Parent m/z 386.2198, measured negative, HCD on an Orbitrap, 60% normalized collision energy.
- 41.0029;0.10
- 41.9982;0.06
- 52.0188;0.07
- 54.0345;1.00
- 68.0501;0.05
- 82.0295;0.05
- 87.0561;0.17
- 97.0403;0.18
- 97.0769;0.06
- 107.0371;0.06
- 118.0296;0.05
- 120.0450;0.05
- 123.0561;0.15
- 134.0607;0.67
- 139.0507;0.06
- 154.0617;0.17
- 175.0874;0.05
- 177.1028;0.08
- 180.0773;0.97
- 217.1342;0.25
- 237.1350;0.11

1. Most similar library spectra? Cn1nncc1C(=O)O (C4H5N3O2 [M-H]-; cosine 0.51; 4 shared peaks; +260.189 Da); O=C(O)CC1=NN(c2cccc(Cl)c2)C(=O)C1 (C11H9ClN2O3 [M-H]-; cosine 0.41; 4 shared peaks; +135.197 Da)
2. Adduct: [M-H]-
3. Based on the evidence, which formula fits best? C20H29N5O3
4. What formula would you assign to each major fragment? 237.1350 C11H17N4O2-, 217.1342 C13H17N2O-, 180.0773 C8H10N3O2-, 154.0617 C6H8N3O2-, 134.0607 C8H8NO-, 123.0561 C6H7N2O-, 97.0403 C4H5N2O-, 54.0345 C3H4N-
5. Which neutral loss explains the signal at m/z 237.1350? C9H11NO
6. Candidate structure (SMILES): COc1ccccc1N1CCN(CCCNc2cc(=O)n(C)c(=O)n2C)CC1
7. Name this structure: urapidil
